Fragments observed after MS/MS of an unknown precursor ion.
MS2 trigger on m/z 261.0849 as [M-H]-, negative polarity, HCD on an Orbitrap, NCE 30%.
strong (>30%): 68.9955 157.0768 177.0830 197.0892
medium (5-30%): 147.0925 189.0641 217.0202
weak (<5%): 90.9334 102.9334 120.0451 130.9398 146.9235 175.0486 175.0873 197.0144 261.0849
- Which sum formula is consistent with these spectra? C11H13F3N2O2
- Molecular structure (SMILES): O=C(O)C(CC)n1nc(C(F)(F)F)c2c1CCC2
